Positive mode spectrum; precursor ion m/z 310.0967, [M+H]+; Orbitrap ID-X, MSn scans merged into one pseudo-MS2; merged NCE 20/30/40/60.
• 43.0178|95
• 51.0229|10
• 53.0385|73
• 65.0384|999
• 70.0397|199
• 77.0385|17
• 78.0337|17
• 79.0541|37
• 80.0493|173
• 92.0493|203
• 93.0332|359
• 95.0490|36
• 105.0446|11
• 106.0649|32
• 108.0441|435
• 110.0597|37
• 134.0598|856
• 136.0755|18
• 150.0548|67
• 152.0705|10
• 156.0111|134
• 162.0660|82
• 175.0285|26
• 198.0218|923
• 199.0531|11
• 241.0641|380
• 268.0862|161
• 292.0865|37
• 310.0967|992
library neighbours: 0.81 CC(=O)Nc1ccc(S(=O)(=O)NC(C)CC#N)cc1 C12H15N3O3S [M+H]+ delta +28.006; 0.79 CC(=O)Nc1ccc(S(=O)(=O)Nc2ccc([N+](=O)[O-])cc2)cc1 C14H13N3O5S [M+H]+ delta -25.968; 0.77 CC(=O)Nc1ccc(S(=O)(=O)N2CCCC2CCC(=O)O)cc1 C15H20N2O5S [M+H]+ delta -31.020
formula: C12H15N5O3S
fragments: 241.0641 C10H13N2O3S+, 198.0218 C8H8NO3S+, 134.0598 C8H8NO+
rdbe: 8
smiles: CC(=O)Nc1ccc(S(=O)(=O)NCCn2cncn2)cc1
